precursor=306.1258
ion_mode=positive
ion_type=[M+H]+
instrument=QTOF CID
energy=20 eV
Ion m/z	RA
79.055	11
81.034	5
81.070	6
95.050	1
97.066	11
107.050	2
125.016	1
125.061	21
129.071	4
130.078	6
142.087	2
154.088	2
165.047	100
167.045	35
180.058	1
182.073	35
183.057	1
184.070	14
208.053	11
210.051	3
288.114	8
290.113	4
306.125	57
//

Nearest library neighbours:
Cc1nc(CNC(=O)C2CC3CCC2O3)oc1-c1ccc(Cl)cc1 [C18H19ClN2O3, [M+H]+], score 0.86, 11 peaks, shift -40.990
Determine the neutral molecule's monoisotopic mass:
305.1183
Possible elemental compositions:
C17H20ClNO2 (+0.9 ppm), C12H20ClF4NO (+5.1 ppm), C18H15N3O2 (+6.9 ppm), C10H19N5O4S (+9.0 ppm), C12H17F6NO (-9.5 ppm); 41 CHNOPSFCl formulas within 10 ppm
Q: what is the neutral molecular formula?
C17H20ClNO2
Product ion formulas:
208.053 C11H11ClNO+; 182.073 C10H13ClN+; 165.047 C10H10Cl+; 125.061 C7H9O2+; 97.066 C6H9O+
Can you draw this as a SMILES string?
O=C(NC(c1ccc(Cl)cc1)C1CC1)C1CC2CCC1O2
